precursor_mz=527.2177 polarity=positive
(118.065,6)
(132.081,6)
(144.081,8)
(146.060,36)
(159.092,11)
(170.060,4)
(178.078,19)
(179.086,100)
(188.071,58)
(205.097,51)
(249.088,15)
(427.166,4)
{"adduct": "[M+H]+", "neutral_mass": "526.2104", "candidate_formulas": "C31H30N2O6 (+0.1 ppm), C26H37Cl2FN4S (+0.8 ppm), C15H37F2N8O4PS2 (+3.7 ppm); 206 CHNOPSFCl formulas within 5 ppm", "formula": "C31H30N2O6", "fragments": "205.097 C11H13N2O2+; 188.071 C11H10NO2+; 179.086 C14H11+; 178.078 C14H10+; 146.060 C9H8NO+", "class": "Benzenoids / Fluorenes", "smiles": "N(C(=O)OCC1c2ccccc2-c2ccccc21)C(Cc1cn(C(=O)OC(C)(C)C)c2ccccc12)C(=O)O", "name": "Fmoc-D-Trp(Boc)-OH", "instrument": "Orbitrap ID-X", "collision_energy": "merged NCE 15/20/60"}
